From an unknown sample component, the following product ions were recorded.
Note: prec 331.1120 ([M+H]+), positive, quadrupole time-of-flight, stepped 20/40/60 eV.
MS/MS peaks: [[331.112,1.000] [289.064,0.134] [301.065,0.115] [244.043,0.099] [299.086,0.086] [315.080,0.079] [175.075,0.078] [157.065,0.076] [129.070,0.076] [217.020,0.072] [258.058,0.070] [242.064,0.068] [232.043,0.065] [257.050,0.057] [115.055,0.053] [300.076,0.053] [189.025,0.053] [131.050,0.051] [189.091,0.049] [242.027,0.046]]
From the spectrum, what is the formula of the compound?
C17H18N2O3S
Proper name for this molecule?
2-{2-[4-hydroxy-3-methoxy-5-(prop-2-en-1-yl)phenyl]ethenyl}-N-methyl-1,3-thiazole-5-carboxamide
Annotated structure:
C=CCc1cc(C=Cc2ncc(C(=O)NC)s2)cc(OC)c1O
